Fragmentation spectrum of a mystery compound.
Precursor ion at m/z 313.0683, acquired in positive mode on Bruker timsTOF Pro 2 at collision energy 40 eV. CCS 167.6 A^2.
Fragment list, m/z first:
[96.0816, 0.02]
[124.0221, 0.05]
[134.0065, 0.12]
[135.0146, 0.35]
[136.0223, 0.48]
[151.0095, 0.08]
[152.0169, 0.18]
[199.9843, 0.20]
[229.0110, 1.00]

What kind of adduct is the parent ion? [M+H]+. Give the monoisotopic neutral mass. 312.0602. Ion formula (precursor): C13H17N2O3S2+. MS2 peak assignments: 229.0110 C8H9N2O2S2+, 199.9843 C7H6NO2S2+, 136.0223 C7H6NS+, 135.0146 C7H5NS+, 134.0065 C7H4NS+. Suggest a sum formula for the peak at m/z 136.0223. C7H6NS+. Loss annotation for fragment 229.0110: C5H8O. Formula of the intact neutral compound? C13H16N2O3S2. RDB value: 7. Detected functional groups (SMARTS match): alcohol; sulfonamide; pyridine; thiophene. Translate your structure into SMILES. O=S(=O)(c1cnc2ccsc2c1)N(C)C1(CO)CCC1.
